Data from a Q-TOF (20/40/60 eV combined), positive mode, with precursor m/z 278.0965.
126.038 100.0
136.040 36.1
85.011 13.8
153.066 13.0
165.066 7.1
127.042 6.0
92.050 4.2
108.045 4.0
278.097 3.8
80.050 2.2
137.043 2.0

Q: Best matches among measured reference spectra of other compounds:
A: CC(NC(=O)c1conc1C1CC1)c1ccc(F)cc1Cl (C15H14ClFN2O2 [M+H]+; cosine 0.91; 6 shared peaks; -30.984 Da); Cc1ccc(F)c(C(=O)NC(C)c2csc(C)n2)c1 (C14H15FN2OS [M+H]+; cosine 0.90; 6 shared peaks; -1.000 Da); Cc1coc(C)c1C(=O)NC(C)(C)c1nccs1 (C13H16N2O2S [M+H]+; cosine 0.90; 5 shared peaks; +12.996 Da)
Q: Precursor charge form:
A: [M+H]+
Q: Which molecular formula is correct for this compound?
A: C13H15N3O2S
Q: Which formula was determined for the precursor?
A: C13H16N3O2S+
Q: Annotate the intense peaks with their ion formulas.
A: 165.066 C8H9N2O2+, 153.066 C7H9N2O2+, 136.040 C7H6NO2+, 126.038 C6H8NS+, 92.050 C6H6N+
Q: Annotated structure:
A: Cc1nc(C)c(CNC(=O)c2cncc(C)c2O)s1
